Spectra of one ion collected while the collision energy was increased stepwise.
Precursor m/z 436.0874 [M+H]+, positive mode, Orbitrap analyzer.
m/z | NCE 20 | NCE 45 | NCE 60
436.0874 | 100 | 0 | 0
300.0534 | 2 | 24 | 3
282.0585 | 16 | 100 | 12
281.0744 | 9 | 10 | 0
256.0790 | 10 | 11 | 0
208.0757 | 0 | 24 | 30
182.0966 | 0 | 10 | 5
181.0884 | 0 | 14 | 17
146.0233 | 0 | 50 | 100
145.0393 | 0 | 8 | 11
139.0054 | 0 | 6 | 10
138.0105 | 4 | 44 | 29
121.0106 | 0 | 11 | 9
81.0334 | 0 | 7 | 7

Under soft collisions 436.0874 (C23H19ClN3O2S+) leads; under hard collisions 146.0233 (C8H4NO2+) leads.
- Which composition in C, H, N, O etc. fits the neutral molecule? C23H18ClN3O2S
- Enter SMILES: C1(c2ccccc2)SCC(=O)N1c1ccc(C(=O)NN=Cc2ccc(Cl)cc2)cc1
